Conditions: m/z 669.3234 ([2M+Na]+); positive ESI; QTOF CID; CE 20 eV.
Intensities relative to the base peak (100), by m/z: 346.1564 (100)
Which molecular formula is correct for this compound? C16H25N3O2S.
